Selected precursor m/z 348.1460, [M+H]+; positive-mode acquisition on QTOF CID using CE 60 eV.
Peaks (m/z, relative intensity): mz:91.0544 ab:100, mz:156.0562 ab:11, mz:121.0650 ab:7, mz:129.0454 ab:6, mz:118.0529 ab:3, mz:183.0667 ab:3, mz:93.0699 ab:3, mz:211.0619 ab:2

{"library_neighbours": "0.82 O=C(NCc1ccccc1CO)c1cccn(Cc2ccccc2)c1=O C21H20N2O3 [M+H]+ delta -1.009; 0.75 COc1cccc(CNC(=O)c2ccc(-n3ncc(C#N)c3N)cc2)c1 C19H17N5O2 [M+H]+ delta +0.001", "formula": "C19H17N5O2", "precursor_ion": "C19H18N5O2+", "diagnostic_ions": "91.0544 = benzyl/tropylium", "name": "4-(5-amino-4-cyano-1H-pyrazol-1-yl)-N-[(2-methoxyphenyl)methyl]benzamide", "smiles": "COc1ccccc1CNC(=O)c1ccc(-n2ncc(C#N)c2N)cc1"}
